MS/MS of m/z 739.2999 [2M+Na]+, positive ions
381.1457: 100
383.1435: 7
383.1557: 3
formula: C16H26N2O5S
instrument: Bruker timsTOF Pro 2
collision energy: 20/40/60 eV combined
ccs: 258.2
